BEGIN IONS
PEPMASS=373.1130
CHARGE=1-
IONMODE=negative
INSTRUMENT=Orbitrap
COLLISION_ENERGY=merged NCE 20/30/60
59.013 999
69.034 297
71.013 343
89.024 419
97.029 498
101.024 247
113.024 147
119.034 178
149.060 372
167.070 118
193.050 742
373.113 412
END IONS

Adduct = [M-H]-
Diagnostic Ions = 113.024 = hexuronic-acid or hexose ring fragment; 59.013 = acetate or sugar cross-ring ion
Formula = C16H22O10
Class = Organic oxygen compounds > Organooxygen compounds
Groups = lactone, alcohol, glycoside
Smiles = C=CC1C(OC2OC(CO)C(O)C(O)C2O)OC=C2C(=O)OC(O)CC21
Name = Secologanic acid
